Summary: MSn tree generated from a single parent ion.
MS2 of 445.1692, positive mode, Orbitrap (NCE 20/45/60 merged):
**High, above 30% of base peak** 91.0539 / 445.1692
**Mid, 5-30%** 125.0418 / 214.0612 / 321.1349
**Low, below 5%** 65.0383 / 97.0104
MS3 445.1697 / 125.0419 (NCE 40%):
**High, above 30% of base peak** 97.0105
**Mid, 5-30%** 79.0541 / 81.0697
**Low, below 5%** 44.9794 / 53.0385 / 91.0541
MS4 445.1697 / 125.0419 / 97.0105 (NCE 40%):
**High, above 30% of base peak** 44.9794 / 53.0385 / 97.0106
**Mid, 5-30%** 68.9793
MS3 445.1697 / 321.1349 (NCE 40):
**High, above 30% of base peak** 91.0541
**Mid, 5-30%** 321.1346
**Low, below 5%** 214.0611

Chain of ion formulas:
C25H25N4O2S+, minus C18H16N4O2 gives C7H9S+, minus C2H4 gives C5H5S+
C25H25N4O2S+, minus C7H8S gives C18H17N4O2+
{"adduct": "[M+H]+", "formula": "C25H24N4O2S", "smiles": "CCC(NC(=O)c1ccc2c(c1)nc1n2CCN(Cc2ccccc2)C1=O)c1cccs1"}
